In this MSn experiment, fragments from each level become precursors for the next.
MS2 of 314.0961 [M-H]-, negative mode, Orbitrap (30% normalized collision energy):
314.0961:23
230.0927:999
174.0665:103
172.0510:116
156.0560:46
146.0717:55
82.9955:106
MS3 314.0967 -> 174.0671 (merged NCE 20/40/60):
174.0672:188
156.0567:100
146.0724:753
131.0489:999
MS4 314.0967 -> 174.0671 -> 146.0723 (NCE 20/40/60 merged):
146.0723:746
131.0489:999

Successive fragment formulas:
C16H16N3O2S- -(C7H8OS)-> C9H8N3O- -(CO)-> C8H8N3-
Q: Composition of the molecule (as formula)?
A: C16H17N3O2S
Q: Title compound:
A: 2-{2-[(3-hydroxypropyl)amino]-1H-benzimidazol-1-yl}-1-(2-thienyl)ethanone
Q: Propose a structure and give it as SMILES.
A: O=C(Cn1c(NCCCO)nc2ccccc21)c1cccs1
